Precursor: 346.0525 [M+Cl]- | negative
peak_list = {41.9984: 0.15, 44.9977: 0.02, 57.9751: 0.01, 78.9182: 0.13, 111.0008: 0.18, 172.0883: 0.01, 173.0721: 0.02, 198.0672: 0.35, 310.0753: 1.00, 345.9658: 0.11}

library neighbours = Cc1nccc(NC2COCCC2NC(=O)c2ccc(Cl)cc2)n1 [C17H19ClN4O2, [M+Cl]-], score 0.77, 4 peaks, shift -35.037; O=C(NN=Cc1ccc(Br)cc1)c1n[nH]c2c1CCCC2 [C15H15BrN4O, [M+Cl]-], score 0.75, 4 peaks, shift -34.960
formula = C17H14ClN3O
groups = amide; benzene ring; aryl chloride
smiles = Cc1nc2ccc(NC(=O)c3ccc(Cl)cc3)cc2nc1C
name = 4-chloro-N-(2,3-dimethyl-6-quinoxalinyl)benzamide
instrument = Orbitrap ID-X, MSn scans merged into one pseudo-MS2
collision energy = merged NCE 20/30/40/60
